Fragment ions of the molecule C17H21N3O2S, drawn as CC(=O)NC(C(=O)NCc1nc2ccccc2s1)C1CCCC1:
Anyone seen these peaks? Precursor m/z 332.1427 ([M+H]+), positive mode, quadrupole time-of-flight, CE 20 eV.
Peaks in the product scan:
# minor (up to 5%)
290.1328
# moderate (5 to 30%)
98.0971 / 148.0221 / 168.1025 / 314.1328 / 332.1438
# major (over 30%)
140.1073 / 165.0484
Collision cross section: 176.4
